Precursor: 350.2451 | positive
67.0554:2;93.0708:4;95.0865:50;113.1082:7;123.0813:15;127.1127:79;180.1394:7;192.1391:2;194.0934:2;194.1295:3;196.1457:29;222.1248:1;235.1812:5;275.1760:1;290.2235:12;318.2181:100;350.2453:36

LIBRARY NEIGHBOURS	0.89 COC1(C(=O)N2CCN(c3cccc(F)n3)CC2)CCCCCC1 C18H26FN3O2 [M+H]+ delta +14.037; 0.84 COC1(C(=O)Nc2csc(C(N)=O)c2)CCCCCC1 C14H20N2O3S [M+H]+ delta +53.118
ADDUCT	[M+H]+
FORMULA	C19H31N3O3
FRAGMENTS	318.2181 C18H28N3O2+, 196.1457 C10H18N3O+, 127.1127 C8H15O+, 123.0813 C8H11O+, 95.0865 C7H11+
SMILES	COC1(C(=O)N2CCCN(Cc3cc(C)on3)CC2)CCCCCC1
INSTRUMENT	Bruker timsTOF Pro 2
COLLISION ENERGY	20/40/60 eV combined
CCS	185.2
